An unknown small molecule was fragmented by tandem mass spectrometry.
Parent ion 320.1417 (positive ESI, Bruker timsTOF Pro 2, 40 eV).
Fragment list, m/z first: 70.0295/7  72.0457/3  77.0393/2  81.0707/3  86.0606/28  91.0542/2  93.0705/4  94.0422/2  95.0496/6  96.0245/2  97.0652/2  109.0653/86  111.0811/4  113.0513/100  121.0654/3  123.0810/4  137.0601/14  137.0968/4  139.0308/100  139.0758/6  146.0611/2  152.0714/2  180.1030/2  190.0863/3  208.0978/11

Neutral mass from [M+H]+: 320.1417 - 1.0073 = 319.1344 Da.
formula_candidates=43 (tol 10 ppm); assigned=C16H18FN3O3; error=+3.8 ppm; rdbe=9
Explaining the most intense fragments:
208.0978 C11H14NO3+, loss of C5H5FN2
139.0758 C8H11O2+, loss of C8H8FN3O
139.0308 C6H4FN2O+, loss of C10H15NO2
137.0601 C8H9O2+, loss of C8H10FN3O
113.0513 C5H6FN2+, loss of C11H13NO3
109.0653 C7H9O+, loss of C9H10FN3O2
95.0496 C6H7O+, loss of C10H12FN3O2
86.0606 C4H8NO+, loss of C12H11FN2O2
70.0295 C3H4NO+, loss of C13H15FN2O2
Likely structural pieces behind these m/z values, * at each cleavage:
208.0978 *C(=O)N1CCOCC1c1ccc(CC)o1
139.0758 *OCC(*)c1ccc(CC)o1
139.0308 *C(=O)Nc1ccncc1F
137.0601 *OCC(*)c1ccc(CC)o1
Conclusion: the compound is CCc1ccc(C2COCCN2C(=O)Nc2ccncc2F)o1, formula C16H18FN3O3.
